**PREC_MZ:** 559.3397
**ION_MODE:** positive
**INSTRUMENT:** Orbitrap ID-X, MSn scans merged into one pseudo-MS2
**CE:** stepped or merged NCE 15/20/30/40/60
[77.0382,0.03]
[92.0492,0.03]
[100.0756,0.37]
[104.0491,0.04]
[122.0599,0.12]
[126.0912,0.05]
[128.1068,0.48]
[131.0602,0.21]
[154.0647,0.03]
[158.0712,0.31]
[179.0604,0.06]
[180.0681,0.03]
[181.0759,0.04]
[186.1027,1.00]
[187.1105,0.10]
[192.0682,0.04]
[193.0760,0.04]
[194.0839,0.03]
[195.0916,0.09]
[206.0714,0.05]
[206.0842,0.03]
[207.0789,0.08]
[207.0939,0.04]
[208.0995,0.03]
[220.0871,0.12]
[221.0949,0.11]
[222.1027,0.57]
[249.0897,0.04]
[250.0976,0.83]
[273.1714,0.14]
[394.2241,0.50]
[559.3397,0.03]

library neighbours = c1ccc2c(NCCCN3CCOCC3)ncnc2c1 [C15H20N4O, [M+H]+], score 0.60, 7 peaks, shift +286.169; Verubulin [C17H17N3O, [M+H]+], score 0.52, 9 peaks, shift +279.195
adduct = [M+H]+
neutral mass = 558.3318
formula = C32H42N6O3
smiles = Cc1ccc(CCCO)c(NCc2ccc3nc(NCCCN4CCOCC4)n(Cc4nc(C)ccc4O)c3c2)c1
